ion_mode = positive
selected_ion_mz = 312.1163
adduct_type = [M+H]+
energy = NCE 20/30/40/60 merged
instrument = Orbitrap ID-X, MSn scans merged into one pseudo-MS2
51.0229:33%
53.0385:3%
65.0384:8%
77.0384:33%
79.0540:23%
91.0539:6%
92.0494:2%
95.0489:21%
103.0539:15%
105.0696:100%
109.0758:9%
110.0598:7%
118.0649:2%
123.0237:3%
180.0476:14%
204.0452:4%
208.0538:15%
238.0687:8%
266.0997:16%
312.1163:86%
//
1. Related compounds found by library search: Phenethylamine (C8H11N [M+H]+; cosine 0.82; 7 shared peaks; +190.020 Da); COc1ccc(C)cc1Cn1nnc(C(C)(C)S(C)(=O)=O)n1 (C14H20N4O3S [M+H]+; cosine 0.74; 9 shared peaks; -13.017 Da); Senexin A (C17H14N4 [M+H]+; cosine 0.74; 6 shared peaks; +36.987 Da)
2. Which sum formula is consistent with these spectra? C17H17N3OS
3. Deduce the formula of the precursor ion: C17H18N3OS+
4. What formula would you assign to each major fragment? 208.0538 C9H10N3OS+, 105.0696 C8H9+, 103.0539 C8H7+, 91.0539 C7H7+, 79.0540 C6H7+, 77.0384 C6H5+
5. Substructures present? benzene ring, thiophene
6. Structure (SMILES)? O=c1c2c3c(sc2nnn1CCc1ccccc1)CCCC3
